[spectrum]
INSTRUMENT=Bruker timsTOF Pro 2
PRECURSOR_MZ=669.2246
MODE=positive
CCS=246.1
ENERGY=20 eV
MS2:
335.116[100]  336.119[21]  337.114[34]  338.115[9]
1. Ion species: [2M+H]+
2. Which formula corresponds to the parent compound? C17H19ClN2O3
